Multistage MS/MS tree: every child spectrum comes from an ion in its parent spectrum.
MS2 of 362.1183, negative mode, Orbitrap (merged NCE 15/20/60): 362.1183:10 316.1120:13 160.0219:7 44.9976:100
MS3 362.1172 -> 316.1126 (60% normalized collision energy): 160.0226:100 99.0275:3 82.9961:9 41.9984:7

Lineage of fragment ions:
C17H20N3O4S- -(CH2O2)-> C16H18N3O2S-
Which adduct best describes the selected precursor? [M+HCOO]-
Which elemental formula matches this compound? C16H19N3O2S
Which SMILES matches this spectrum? O=C(NCc1ccnc(-c2cccs2)c1)NC1CCOCC1
